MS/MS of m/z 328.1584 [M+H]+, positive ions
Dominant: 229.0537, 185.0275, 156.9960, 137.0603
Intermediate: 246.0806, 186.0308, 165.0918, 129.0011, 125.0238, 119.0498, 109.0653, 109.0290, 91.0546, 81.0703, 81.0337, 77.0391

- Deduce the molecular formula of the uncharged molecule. C16H25NO4S
- Calculate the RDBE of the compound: 5
- Output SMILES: CCOc1ccc(OCC)c(S(=O)(=O)NC2CCCCC2)c1
- Instrument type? Bruker timsTOF Pro 2
- Energy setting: 20/40/60 eV combined
- Collision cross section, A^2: 176.5
